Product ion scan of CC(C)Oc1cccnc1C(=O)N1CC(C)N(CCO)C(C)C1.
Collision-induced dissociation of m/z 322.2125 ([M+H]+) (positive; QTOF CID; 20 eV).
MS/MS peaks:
**strong (> 30 %)** 322.2133 [C17H28N3O3+]
**medium (5–30 %)** 179.0826 [C9H11N2O2+] / 221.1295 [C12H17N2O2+] / 222.1275 / 223.1096 / 261.1608 [C15H21N2O2+] / 262.1566 [C14H20N3O2+] / 265.1563 [C14H21N2O3+] / 280.1669 [C14H22N3O3+]
**weak (≤ 5 %)** 219.1137 [C12H15N2O2+] / 304.2036 [C17H26N3O2+]
CCS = 179.7
